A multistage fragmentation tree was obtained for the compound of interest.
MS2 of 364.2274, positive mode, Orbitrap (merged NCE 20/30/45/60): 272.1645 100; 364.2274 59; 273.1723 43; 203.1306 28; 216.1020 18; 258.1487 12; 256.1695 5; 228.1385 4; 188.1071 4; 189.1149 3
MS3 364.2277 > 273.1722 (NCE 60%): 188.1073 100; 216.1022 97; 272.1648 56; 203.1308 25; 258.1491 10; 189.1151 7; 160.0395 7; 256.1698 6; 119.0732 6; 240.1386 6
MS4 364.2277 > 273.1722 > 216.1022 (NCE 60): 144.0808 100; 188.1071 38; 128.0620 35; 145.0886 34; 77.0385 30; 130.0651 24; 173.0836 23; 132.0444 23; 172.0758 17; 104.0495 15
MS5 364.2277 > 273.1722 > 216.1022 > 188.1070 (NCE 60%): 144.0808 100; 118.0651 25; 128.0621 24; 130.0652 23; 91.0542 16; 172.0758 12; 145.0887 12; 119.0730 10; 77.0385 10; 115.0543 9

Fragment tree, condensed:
C24H30NO2+ -(C7H7)-> C17H23NO2+ -(C4H9)-> C13H14NO2+ -(CO)-> C12H14NO+
Adduct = [M+H]+
Formula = C24H29NO2
Class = Quinolines and derivatives / Benzoquinolines
Smiles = CC1(C)CC(=O)C2=C(C1)NC1=C(C(=O)CC(C)(C)C1)C2Cc1ccccc1
